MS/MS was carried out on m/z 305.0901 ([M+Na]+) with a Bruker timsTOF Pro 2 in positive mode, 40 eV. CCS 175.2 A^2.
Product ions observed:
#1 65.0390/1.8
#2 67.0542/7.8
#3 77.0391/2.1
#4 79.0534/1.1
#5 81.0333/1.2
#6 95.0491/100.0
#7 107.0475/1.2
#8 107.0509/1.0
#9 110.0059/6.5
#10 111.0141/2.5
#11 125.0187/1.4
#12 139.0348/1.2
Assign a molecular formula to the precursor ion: C16H14N2NaO3+. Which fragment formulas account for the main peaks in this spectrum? 95.0491 C6H7O+; 67.0542 C5H7+. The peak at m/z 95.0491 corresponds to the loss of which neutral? C10H7N2NaO2. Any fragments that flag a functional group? 77.0391 = phenyl. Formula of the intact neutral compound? C16H14N2O3. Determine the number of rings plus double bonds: 11. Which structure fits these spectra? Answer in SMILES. COc1ccc(NC(=O)COc2ccccc2C#N)cc1.
